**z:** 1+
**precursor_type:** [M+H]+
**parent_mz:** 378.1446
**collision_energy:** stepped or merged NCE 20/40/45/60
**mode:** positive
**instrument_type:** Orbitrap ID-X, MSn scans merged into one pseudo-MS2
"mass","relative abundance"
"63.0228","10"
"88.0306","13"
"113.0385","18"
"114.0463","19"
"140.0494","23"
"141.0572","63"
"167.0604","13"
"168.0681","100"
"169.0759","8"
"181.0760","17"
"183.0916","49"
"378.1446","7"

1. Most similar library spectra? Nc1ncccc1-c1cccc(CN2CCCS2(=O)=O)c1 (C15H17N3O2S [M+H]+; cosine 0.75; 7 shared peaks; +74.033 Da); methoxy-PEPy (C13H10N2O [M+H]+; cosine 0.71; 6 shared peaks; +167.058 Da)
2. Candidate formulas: C13H20F5N3O4 (-0.2 ppm), C21H19N3O4 (-0.6 ppm), C15H20N7O3P (+2.1 ppm), C15H30Cl2FNO2S (+4.0 ppm); 53 CHNOPSFCl formulas within 5 ppm
3. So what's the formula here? C21H19N3O4
4. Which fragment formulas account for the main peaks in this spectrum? 168.0681 C11H8N2+; 167.0604 C11H7N2+; 140.0494 C10H6N+; 88.0306 C7H4+; 63.0228 C5H3+
5. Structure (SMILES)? c12ccc(OC(C)C(=O)NCc3cccnc3-c3ccncc3)cc1OCO2
